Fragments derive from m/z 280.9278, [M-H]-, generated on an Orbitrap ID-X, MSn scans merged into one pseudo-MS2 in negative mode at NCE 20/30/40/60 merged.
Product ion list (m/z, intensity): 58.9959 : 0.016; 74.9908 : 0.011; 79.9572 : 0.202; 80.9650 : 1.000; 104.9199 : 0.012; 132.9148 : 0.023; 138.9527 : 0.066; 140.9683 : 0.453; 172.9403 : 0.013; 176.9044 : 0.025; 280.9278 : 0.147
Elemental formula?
C4H10O6S4
Note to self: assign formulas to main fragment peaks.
140.9683 C2H5O3S2-; 138.9527 C2H3O3S2-; 80.9650 HO3S-; 79.9572 O3S-
Substructures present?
sulfonic acid
Proposed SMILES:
O=S(=O)(O)CCSSCCS(=O)(=O)O
